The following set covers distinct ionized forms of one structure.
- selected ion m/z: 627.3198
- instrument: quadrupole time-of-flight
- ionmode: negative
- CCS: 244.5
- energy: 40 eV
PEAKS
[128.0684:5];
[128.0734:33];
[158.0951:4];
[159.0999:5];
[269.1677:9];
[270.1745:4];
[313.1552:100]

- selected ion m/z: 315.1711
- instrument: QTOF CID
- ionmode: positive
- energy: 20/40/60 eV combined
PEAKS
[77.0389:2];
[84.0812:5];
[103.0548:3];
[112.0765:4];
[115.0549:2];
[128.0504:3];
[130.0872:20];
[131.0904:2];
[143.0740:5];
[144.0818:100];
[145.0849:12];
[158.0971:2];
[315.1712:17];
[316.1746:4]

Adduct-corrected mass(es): 314.1635 from 627.3198 as [2M-H]-, 314.1638 from 315.1711 as [M+H]+.
Formula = C18H22N2O3
Fragments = from the [M+H]+ precursor, 144.0818 C10H10N+, 143.0740 C10H9N+, 130.0872 C6H12NO2+, 112.0765 C6H10NO+, 84.0812 C5H10N+
Smiles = Cn1cc(CCC(=O)N2CCCC(C(=O)O)C2)c2ccccc21
